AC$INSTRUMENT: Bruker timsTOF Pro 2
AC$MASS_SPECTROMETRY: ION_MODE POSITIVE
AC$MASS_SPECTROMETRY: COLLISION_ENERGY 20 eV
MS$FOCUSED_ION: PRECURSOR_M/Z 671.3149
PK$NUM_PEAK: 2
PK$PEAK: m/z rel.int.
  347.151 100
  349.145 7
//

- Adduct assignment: [2M+Na]+
- What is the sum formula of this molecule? C15H24N4O2S
- How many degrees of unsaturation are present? 6
